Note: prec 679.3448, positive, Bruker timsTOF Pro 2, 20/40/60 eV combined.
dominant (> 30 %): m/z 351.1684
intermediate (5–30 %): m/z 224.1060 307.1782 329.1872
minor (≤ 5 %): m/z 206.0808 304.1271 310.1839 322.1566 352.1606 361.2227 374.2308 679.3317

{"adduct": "[2M+Na]+", "formula": "C19H24N2O3", "fragments": "351.1684 C19H24N2NaO3+; 307.1782 C18H24N2NaO+; 224.1060 C15H14NO+", "smiles": "O=C(O)C1CCC(C(=O)N2CCCCc3ccccc32)N1C1CC1"}
